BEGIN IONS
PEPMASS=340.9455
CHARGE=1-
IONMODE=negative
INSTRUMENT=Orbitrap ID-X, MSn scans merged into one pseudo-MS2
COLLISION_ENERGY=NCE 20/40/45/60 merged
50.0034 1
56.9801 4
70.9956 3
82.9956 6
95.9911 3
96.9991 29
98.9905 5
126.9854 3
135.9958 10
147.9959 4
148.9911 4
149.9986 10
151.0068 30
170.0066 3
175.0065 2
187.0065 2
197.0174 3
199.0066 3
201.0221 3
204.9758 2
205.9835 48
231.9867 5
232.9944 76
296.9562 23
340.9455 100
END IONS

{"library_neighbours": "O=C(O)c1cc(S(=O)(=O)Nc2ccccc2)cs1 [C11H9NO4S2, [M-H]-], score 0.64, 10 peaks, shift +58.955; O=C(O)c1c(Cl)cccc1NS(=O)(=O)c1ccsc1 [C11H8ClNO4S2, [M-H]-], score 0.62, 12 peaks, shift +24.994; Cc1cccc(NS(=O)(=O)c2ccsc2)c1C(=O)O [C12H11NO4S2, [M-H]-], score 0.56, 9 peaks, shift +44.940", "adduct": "[M-H]-", "candidate_formulas": "C8H11ClF3O3PS2 (0.0 ppm), C8H3ClF3N4O4P (-1.4 ppm), C12H7ClN2O4S2 (-2.3 ppm), C9H7FO9S2 (+3.6 ppm), C12H4ClFN2O5S (+4.2 ppm); 47 CHNOPSFCl formulas within 5 ppm", "formula": "C12H7ClN2O4S2", "fragments": "296.9562 C11H6ClN2O2S2-; 151.0068 C7H4ClN2-; 149.9986 C7H3ClN2-", "smiles": "c1c(NS(=O)(=O)c2ccc(C(=O)O)s2)ccc(Cl)c1C#N"}
